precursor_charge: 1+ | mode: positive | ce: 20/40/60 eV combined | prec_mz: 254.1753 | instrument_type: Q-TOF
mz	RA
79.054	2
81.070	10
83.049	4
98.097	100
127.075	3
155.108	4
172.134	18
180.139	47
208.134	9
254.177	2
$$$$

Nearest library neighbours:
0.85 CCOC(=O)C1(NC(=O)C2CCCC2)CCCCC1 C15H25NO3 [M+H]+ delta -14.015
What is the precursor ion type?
[M+H]+
Chemical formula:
C14H23NO3
Identify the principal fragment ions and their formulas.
208.134 C12H18NO2+, 180.139 C11H18NO+, 172.134 C9H18NO2+, 98.097 C6H12N+, 81.070 C6H9+
Anyone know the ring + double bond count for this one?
4
Substructures:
ester, amide
In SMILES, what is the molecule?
CCOC(=O)C1(NC(=O)C2CCC2)CCCCC1
